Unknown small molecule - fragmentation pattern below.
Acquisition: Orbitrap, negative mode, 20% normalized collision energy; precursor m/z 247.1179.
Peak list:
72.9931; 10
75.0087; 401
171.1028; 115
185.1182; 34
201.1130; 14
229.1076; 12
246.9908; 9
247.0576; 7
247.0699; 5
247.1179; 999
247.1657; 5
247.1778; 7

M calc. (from [M-H]-): 247.1179 + 1.0073 = 248.1252 Da
A 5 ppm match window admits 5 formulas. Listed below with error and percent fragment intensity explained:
C8H12N10 +2.2 ppm, 0%
C12H21FO2S +2.2 ppm, 2%
C11H20O6 -3.3 ppm, 100%
C7H16F4N4O -3.4 ppm, 2%
m/z 75.0087 fits C2H3O3- from C11H20O6 but has no sub-formula in C12H21FO2S.
C11H20O6 (-3.3 ppm, RDBE 2) gives the best fit to the product ions.
Identify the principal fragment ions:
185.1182 C10H17O3-, loss of CH2O3
171.1028 C9H15O3-, loss of C2H4O3
75.0087 C2H3O3-, loss of C9H16O3
Bond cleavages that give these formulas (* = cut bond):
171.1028 *C(O)CCCCCCCC(=O)O
75.0087 *C(O)C(=O)O
Confirmed: O=C(O)CCCCCCCC(O)C(O)C(=O)O (C11H20O6).
